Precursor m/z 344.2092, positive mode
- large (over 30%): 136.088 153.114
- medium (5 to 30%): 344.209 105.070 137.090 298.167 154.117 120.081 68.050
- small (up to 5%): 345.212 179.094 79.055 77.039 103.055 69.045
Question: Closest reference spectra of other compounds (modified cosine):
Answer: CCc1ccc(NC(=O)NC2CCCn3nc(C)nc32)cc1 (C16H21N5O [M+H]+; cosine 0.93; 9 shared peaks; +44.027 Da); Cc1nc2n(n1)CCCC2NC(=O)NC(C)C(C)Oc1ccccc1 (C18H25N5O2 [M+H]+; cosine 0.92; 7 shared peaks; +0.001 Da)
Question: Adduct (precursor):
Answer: [M+H]+
Question: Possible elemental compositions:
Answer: C18H25N5O2 (+3.2 ppm), C18H33NOS2 (+4.6 ppm), C12H30ClN5O4 (+9.6 ppm); 27 CHNOPSFCl formulas within 10 ppm
Question: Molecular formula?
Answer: C18H25N5O2
Question: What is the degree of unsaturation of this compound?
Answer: 9
Question: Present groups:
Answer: urea, benzene ring
Question: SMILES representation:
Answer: CCOCc1cccc(CNC(=O)NC2CCCn3nc(C)nc32)c1
Question: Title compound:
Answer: 1-{[3-(ethoxymethyl)phenyl]methyl}-3-{2-methyl-5H,6H,7H,8H-[1,2,4]triazolo[1,5-a]pyridin-8-yl}urea
Question: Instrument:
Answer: Bruker timsTOF Pro 2
Question: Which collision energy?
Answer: stepped 20/40/60 eV
Question: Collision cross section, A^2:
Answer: 178.6
